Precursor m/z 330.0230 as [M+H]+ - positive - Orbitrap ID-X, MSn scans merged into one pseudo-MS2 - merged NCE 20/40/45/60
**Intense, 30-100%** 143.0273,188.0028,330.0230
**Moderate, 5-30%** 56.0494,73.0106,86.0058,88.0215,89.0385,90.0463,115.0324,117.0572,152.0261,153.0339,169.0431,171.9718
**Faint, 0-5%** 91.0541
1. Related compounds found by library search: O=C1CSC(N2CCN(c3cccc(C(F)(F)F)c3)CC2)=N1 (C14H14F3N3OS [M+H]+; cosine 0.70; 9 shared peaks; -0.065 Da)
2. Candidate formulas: C13H13Cl2N3OS (+0.3 ppm), C10H14Cl2FN3O2S (-3.2 ppm), C9H11ClF2N3O4P (+4.1 ppm); 45 CHNOPSFCl formulas within 5 ppm
3. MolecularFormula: C13H13Cl2N3OS
4. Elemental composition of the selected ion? C13H14Cl2N3OS+
5. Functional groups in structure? aniline nitrogen; thioether; benzene ring; piperazine; aryl chloride
6. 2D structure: O=C1CSC(N2CCN(c3ccc(Cl)c(Cl)c3)CC2)=N1
